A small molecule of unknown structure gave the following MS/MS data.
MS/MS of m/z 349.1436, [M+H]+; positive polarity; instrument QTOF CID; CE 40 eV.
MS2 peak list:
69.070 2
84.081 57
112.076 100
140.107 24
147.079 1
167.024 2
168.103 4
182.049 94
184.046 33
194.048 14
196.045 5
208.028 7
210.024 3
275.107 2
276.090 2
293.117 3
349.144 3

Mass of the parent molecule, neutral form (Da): 348.1353
Annotated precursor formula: C17H22ClN4O2+
Which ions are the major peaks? 293.117 C14H18ClN4O+; 208.028 C9H7ClN3O+; 194.048 C9H9ClN3+; 182.049 C8H9ClN3+; 168.103 C9H14NO2+; 140.107 C8H14NO+; 112.076 C6H10NO+; 84.081 C5H10N+
m/z 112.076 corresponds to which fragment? C6H10NO+
Name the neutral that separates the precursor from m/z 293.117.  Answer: C3H4O
Identify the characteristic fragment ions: 84.081 = tetrahydropyridinium (piperidine type)
Candidate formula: C17H21ClN4O2
What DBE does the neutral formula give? 9
Substructure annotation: amide; benzene ring; piperidine; imidazole; aryl chloride
Elucidated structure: CCC(=O)N1CCCC(C(=O)Nc2nc3cccc(Cl)c3n2C)C1
What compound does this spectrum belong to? N-(7-chloro-1-methyl-1H-1,3-benzodiazol-2-yl)-1-propanoylpiperidine-3-carboxamide
